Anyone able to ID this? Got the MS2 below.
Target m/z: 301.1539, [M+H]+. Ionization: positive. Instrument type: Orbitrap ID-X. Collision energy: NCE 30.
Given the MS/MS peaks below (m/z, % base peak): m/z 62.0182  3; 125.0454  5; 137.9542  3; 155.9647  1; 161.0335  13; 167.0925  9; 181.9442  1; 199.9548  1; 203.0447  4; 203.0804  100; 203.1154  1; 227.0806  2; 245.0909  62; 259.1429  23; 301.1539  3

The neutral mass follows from [M+H]+ as 301.1539 - 1.0073 = 300.1466 Da.
15 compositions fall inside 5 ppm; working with C12H21ClN6O (+0.3 ppm; RDBE 5).
Major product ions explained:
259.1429 C10H20ClN6+, loss of ketene (C2H2O)
245.0909 C8H14ClN6O+, loss of butene (C4H8)
203.0804 C6H12ClN6+, loss of C6H10O
203.0447 C5H8ClN6O+, loss of C7H14
Bond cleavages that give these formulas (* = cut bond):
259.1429 *NN(CCCC)c1nc(Cl)nc(NC(C)C)n1
245.0909 *N(NC(C)=O)c1nc(Cl)nc(NC(C)C)n1
203.0804 *NN(*)c1nc(Cl)nc(NC(C)C)n1
203.0447 *Nc1nc(Cl)nc(N(*)NC(C)=O)n1
Solution: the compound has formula C12H21ClN6O and SMILES CCCCN(NC(C)=O)c1nc(Cl)nc(NC(C)C)n1.
